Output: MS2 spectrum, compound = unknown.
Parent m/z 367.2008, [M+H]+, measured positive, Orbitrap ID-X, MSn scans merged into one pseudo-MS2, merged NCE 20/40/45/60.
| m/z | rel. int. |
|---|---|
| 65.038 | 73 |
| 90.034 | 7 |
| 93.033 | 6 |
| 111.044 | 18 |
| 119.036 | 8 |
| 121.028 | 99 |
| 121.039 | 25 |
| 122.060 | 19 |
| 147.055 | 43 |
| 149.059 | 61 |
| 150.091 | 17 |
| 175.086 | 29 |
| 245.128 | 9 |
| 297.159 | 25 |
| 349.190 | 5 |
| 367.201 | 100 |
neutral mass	366.1943
precursor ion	C22H27N2O3+
fragments	149.059 C9H9O2+; 121.028 C7H5O2+; 65.038 C5H5+
formula	C22H26N2O3
rdbe	11
groups	amide, benzene ring
smiles	CC(C)C(=O)N1CCCc2ccc(NC(=O)c3ccc(OCC)cc3)cc21
